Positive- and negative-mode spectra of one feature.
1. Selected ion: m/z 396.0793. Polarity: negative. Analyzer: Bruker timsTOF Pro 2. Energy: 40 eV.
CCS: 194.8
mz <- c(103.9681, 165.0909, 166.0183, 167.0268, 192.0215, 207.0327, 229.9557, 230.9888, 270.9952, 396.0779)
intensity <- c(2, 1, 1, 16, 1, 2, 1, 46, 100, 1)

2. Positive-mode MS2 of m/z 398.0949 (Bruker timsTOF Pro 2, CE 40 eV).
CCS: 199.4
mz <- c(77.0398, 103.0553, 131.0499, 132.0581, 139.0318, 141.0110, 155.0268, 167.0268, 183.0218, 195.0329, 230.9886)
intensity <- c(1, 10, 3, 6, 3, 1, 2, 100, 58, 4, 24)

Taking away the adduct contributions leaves 397.0866 from 396.0793 as [M-H]-, 397.0876 from 398.0949 as [M+H]+.
Formula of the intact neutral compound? C17H20ClN3O4S
What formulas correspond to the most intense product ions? from the [M+H]+ precursor, 230.9886 C9H8ClO3S+, 131.0499 C9H7O+, 103.0553 C8H7+
Which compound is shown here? 7-chloro-N-[5-(cyclopentylmethyl)-1,3,4-oxadiazol-2-yl]-2-methyl-2,3-dihydro-1-benzofuran-5-sulfonamide
Putative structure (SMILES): CC1Cc2cc(S(=O)(=O)Nc3nnc(CC4CCCC4)o3)cc(Cl)c2O1
